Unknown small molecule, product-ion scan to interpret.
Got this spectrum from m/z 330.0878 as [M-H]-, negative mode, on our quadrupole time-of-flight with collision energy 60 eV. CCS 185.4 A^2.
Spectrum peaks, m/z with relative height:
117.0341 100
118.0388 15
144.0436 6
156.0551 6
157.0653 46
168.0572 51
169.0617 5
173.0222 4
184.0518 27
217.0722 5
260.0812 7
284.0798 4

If [M-H]- is correct, the neutral compound is 330.0878 + 1.0073 = 331.0951 Da.
How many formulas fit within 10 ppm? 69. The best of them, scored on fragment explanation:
C13H14N7O2P +1.3 ppm, 100%
C19H13N3O3 -1.9 ppm, 100%
C12H10FN9O2 +2.8 ppm, 100%
Coverage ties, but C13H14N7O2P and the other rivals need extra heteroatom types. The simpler C19H13N3O3 is right (-1.9 ppm; RDBE 15).
My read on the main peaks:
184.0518 C10H6N3O-, loss of C9H6O2
168.0572 C10H6N3-, loss of C9H6O3
156.0551 C9H6N3-, loss of C10H6O3
144.0436 C9H6NO-, loss of C10H6N2O2
117.0341 C8H5O-, loss of C11H7N3O2
Cleaved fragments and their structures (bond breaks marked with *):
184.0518 *C(=O)Nc1ccc(-c2ncc[nH]2)cc1
156.0551 *Nc1ccc(-c2ncc[nH]2)cc1
Hit: N-[4-(1H-imidazol-2-yl)phenyl]-2-oxo-2H-chromene-3-carboxamide, C19H13N3O3, O=C(Nc1ccc(-c2ncc[nH]2)cc1)c1cc2ccccc2oc1=O
Exact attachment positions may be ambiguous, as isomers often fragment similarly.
